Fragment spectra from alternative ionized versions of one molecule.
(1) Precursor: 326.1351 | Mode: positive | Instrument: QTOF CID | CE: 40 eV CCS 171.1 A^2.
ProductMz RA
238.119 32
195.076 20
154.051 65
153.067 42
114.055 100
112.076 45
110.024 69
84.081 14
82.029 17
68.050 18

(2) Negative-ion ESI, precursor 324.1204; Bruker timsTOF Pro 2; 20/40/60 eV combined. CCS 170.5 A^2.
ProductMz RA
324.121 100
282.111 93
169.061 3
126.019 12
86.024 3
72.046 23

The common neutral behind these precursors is 325.1278 from 326.1351 as [M+H]+; 325.1277 from 324.1204 as [M-H]-.
{"formula": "C14H19N3O6", "fragments": "from the [M+H]+ precursor, 154.051 C7H8NO3+; 153.067 C7H9N2O2+; 114.055 C5H8NO2+; 112.076 C6H10NO+; 110.024 C5H4NO2+", "smiles": "CC(=O)N(CC(=O)O)CC1CN(C(=O)c2cc(C)no2)CCO1", "name": "2-(N-{[4-(3-methyl-1,2-oxazole-5-carbonyl)morpholin-2-yl]methyl}acetamido)acetic acid"}
